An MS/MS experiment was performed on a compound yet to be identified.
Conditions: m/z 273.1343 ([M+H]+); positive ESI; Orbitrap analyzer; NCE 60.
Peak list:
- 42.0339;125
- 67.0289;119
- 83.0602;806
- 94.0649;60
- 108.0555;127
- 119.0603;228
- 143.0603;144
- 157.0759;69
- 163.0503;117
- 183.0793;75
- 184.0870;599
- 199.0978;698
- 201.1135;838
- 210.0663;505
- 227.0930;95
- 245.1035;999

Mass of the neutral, [M+H]+ basis: 273.1343 - 1.0073 = 272.1270 Da
At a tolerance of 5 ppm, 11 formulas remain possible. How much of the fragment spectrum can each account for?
C14H16N4O2 -1.1 ppm, 91%
C9H17ClN8 +2.0 ppm, 37%
C9H16F4N4O +3.7 ppm, 67%
Alternative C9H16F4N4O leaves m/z 245.1035 unexplained; C14H16N4O2 annotates it as C12H13N4O2+.
The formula C14H16N4O2 best accounts for the observed fragments, at -1.1 ppm and RDBE 9.
Fragments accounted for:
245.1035 C12H13N4O2+, loss of ethylene (C2H4)
227.0930 C12H11N4O+, loss of ethanol (C2H6O)
210.0663 C12H8N3O+, loss of C2H9NO
201.1135 C11H13N4+, loss of C3H4O2
199.0978 C11H11N4+, loss of C3H6O2
184.0870 C11H10N3+, loss of C3H7NO2
108.0555 C5H6N3+, loss of C9H11NO2
Suggested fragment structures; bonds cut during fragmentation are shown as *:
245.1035 *OC(=O)c1ccc(Nc2nc(C)cc(N)n2)cc1
227.0930 *C(=O)c1ccc(Nc2nc(C)cc(N)n2)cc1
210.0663 *C(=O)c1ccc(Nc2nc(*)cc(C)n2)cc1
201.1135 *c1ccc(Nc2nc(C)cc(N)n2)cc1
Formula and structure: C14H16N4O2; Nc1cc(C)nc(Nc2ccc(C(=O)OCC)cc2)n1
